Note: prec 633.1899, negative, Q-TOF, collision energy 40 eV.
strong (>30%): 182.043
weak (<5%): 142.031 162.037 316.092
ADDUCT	[2M-H]-
FORMULA	C13H14F3N3O3
GROUPS	carboxylic acid, urea, pyridine, pyrrolidine, trifluoromethyl
SMILES	Cc1cnccc1NC(=O)N1CC(C(=O)O)C(C(F)(F)F)C1
